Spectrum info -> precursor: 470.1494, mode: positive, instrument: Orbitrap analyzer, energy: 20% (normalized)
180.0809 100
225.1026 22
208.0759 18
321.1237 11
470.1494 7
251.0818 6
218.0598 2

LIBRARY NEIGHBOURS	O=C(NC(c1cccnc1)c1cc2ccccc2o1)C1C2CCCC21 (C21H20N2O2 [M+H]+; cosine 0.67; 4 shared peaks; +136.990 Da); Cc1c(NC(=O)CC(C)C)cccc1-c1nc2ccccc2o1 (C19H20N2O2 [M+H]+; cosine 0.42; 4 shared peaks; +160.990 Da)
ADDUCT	[M+H]+
CANDIDATE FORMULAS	C18H19F4N9S (+0.2 ppm), C22H20F5N3O3 (-0.8 ppm), C14H22ClF6N7O2 (-1.4 ppm), C27H26ClF2NS (-4.5 ppm), C12H24ClF4N9O2S (+4.9 ppm); 146 CHNOPSFCl formulas within 5 ppm
FORMULA	C22H20F5N3O3
FRAGMENTS	321.1237 C19H17N2O3+; 251.0818 C15H11N2O2+; 225.1026 C14H13N2O+; 208.0759 C14H10NO+; 180.0809 C13H10N+
GROUPS	amide; lactam; benzene ring; trifluoromethyl
SMILES	CC(C)(C(=O)NCC(F)(F)C(F)(F)F)C(=O)NC1C(=O)Nc2ccccc2-c2ccccc21
